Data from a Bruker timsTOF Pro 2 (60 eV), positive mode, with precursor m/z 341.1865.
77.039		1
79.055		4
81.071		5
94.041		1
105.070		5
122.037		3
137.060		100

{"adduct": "[M+H]+", "formula": "C20H24N2O3", "groups": "amide, lactam, benzene ring, furan", "smiles": "CCc1oc(C(=O)N2CCCNC(=O)C2Cc2ccccc2)cc1C", "name": "3-benzyl-4-(5-ethyl-4-methylfuran-2-carbonyl)-1,4-diazepan-2-one"}
